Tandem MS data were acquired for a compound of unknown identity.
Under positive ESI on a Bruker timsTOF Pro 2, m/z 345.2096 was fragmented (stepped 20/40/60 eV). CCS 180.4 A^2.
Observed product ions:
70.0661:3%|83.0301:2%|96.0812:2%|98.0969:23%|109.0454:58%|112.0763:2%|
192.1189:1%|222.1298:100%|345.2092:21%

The [M+H]+ assignment implies a neutral mass of 345.2096 - 1.0073 = 344.2023 Da.
Taking C19H25FN4O from the 30 candidates at 10 ppm (+3.1 ppm error, RDBE 9).
Top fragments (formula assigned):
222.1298 C13H17FNO+, loss of C6H9N3
109.0454 C7H6F+, loss of C12H20N4O; fluorobenzyl
98.0969 C6H12N+, loss of C13H14FN3O
Result: (3S)-1-[(4-cyclopropyl-5-methyl-4H-1,2,4-triazol-3-yl)methyl]-3-[(2-fluorophenyl)methoxy]piperidine | C19H25FN4O | Cc1nnc(CN2CCCC(OCc3ccccc3F)C2)n1C1CC1
